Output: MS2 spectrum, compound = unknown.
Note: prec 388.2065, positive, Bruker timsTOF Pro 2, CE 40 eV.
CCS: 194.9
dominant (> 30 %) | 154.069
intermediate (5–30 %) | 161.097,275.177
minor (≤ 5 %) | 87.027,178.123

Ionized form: [M+H]+. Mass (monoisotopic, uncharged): 387.1980. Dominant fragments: 275.177 C16H23N2O2+, 161.097 C11H13O+, 154.069 C8H12NS+. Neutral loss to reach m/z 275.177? C5H7NS. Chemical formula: C21H29N3O2S. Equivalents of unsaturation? 9. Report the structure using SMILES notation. CC(C)(NCC(=O)N1CCCC1c1ccc(OC)cc1)c1nc(C)c(C)s1.
